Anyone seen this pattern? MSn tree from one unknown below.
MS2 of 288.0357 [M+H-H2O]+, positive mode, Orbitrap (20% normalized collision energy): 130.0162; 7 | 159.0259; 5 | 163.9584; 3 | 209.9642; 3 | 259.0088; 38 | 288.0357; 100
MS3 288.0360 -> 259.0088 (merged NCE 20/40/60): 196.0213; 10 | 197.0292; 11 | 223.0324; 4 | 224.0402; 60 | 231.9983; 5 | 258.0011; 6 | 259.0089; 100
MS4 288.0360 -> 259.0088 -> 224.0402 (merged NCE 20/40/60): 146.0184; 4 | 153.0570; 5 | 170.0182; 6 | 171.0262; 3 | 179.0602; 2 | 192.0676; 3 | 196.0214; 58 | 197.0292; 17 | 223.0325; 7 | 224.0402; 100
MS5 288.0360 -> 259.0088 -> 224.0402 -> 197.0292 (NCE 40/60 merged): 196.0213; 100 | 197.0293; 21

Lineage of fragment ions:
C14H11ClN3S+ -(CH3N)-> C13H8ClN2S+ -(Cl)-> C13H8N2S+ -(CHN)-> C12H7NS+
FORMULA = C14H12ClN3OS
SMILES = c1(C(O)CNc2ncc(Cl)cn2)csc2ccccc12
